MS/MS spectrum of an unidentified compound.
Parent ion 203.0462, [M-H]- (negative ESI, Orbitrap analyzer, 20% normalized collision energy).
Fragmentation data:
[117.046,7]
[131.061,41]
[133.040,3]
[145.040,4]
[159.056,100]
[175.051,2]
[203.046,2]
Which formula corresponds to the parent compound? C10H8N2O3. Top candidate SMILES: O=C(O)Cn1c(=O)cnc2ccccc21.
